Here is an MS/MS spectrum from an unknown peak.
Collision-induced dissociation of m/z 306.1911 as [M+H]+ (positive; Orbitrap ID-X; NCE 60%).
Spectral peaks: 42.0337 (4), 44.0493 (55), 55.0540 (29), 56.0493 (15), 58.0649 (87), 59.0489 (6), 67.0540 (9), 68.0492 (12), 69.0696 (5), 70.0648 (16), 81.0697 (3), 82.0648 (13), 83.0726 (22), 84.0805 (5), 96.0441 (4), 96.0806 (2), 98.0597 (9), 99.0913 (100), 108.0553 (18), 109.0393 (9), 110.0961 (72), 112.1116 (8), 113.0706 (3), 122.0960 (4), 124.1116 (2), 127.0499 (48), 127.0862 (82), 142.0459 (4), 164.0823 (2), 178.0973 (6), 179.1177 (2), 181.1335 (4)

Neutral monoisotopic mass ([M+H]+): 306.1911 - 1.0073 = 305.1838 Da
Mass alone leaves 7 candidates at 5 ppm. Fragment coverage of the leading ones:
C14H27NO6 0.0 ppm, 57%
C10H24ClN9 -1.6 ppm, 71%
C13H22F3N5 +3.6 ppm, 73%
C15H28FNO2S +4.4 ppm, 58%
C15H23N5O2 -4.4 ppm, 98%
The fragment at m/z 127.0862 argues against C13H22F3N5, since only C15H23N5O2 gives a fit, namely C6H11N2O+.
Top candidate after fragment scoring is C15H23N5O2 at -4.4 ppm with RDBE 7.
Subformula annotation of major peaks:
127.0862 C6H11N2O+, loss of C9H13N3O
110.0961 C7H12N+, loss of C8H12N4O2
99.0913 C5H11N2+, loss of C10H13N3O2
58.0649 C3H8N+, loss of C12H16N4O2
44.0493 C2H6N+, loss of C13H18N4O2
Which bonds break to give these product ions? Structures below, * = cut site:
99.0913 *NC1CCN(*)CC1
58.0649 *CCN(*)C
In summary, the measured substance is CN1CCC(N2CCC(NC(=O)c3cn(C)cn3)CC2)C1=O, of composition C15H23N5O2.
